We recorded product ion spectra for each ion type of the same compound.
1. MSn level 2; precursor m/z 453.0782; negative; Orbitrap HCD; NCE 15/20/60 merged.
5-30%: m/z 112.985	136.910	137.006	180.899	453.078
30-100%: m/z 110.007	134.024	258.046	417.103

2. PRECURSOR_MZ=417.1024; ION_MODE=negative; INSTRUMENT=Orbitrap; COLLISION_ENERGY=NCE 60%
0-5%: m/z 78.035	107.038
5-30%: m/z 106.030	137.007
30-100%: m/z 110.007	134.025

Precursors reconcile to 418.1088 from 453.0782 as [M+Cl]-; 418.1097 from 417.1024 as [M-H]-.
Q: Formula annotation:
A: C22H18N4O3S
Q: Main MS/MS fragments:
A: from the [M-H]- precursor, 137.007 C7H5OS-; 134.025 C7H4NO2-; 110.007 C5H4NS-; 106.030 C6H4NO-
Q: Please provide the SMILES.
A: O=C(CSc1ccncc1)Nc1ccc(OCc2nnc(-c3ccccc3)o2)cc1
Q: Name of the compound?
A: N-{4-[(5-PHENYL-1,3,4-OXADIAZOL-2-YL)METHOXY]PHENYL}-2-(PYRIDIN-4-YLSULFANYL)ACETAMIDE
